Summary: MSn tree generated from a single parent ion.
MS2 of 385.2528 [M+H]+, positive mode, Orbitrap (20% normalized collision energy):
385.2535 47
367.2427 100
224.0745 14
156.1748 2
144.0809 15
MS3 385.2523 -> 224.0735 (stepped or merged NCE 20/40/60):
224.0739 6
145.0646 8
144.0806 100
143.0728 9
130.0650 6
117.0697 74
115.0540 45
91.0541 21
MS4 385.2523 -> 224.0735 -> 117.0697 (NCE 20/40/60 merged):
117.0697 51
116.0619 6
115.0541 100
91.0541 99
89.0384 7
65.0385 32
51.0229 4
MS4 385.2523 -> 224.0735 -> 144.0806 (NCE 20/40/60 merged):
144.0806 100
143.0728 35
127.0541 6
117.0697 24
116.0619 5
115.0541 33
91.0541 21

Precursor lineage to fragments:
C20H37N2O3S+ -(C9H23NO)-> C11H14NO2S+ -(C2H5NO2S)-> C9H9+
C20H37N2O3S+ -(C9H23NO)-> C11H14NO2S+ -(CH4O2S)-> C10H10N+
{"formula": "C20H36N2O3S", "class": "Phenylbutylamines", "smiles": "CCCCCCCN(CC)CCCC(O)c1ccc(NS(C)(=O)=O)cc1", "name": "Ibutilide"}
